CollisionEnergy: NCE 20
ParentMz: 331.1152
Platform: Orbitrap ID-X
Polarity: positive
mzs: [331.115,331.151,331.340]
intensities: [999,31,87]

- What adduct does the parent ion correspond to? [M+Na]+
- Suggest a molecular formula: C16H20O6
- Number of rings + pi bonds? 7
